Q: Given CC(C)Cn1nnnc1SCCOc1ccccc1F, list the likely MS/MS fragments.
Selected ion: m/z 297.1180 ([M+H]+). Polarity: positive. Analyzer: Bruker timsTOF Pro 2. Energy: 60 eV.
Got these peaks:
74.015:16% 75.024:43% 83.029:38% [C5H4F+] 86.006:27% 91.055:85% 95.030:100% [C6H4F+] 101.039:17% 109.046:93% [C7H6F+] 111.024:11% [C6H4FO+] 111.061:11% [C7H8F+] 115.002:23% 129.024:17%
CCS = 163.5
